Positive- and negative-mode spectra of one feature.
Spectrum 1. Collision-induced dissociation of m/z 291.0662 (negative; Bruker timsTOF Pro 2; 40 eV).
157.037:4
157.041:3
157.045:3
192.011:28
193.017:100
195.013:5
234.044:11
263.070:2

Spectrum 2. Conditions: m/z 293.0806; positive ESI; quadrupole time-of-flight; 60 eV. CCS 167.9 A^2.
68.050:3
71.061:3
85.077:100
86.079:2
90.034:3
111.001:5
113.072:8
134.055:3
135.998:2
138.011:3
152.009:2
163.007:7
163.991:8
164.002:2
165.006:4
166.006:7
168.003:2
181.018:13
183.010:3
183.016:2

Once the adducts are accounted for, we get 292.0735 from 291.0662 as [M-H]-, 292.0733 from 293.0806 as [M+H]+.
formula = C13H13ClN4O2
fragments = from the [M-H]- precursor, 234.044 C11H9ClN3O-, 193.017 C9H6ClN2O-, 157.041 C9H5N2O-
smiles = c1(=O)[nH]c(CN2CCNC(=O)C2)nc2ccc(Cl)cc12
